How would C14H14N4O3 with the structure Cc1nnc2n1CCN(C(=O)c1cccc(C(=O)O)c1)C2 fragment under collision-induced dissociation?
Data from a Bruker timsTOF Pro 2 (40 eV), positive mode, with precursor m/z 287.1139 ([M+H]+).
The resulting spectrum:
m/z 65.0394 (0.03) m/z 93.0343 (0.03) m/z 105.0341 (0.04) m/z 121.0290 (0.49) m/z 133.0289 (0.07) m/z 137.0827 (0.27) m/z 149.0239 (1.00) m/z 198.0669 (0.03) m/z 199.0743 (0.04) m/z 241.1090 (0.03)
